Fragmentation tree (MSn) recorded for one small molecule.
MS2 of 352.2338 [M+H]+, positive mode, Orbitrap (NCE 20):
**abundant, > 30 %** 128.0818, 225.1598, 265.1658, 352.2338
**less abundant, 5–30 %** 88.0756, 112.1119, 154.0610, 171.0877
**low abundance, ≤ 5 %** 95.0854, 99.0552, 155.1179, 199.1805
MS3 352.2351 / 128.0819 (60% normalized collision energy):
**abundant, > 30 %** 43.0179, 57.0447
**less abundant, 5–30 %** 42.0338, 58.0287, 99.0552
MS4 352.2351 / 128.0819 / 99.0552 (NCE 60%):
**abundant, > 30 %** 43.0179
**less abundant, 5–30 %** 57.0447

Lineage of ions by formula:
C17H30N5O3+, minus C12H20N2O2 gives C5H10N3O+, minus CH3N gives C4H7N2O+
1. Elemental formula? C17H29N5O3
2. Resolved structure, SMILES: Cc1noc(CCNC(=O)NCC2(N3CCOCC3)CCCCC2)n1
